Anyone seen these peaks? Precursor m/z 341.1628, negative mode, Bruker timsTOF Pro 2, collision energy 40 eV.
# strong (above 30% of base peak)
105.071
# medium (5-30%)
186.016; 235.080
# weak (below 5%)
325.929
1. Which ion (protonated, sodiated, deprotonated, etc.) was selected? [M-H]-
2. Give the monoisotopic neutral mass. 342.1692
3. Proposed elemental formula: C18H22N4O3
4. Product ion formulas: 105.071 C8H9-
5. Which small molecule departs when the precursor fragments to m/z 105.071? C10H12N4O3
6. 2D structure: Cc1ccccc1CC(=O)Nc1ccn(CC(=O)N2CCOCC2)n1
